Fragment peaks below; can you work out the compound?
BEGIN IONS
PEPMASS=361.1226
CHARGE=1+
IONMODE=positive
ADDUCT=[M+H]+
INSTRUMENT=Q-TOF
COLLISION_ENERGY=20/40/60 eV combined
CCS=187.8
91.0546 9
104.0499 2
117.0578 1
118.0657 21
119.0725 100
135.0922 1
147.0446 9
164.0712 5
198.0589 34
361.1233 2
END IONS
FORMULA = C18H20N2O4S
SMILES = O1Cc2ccc(C(=O)NC(C)c3ccccc3NS(C)(=O)=O)cc2C1
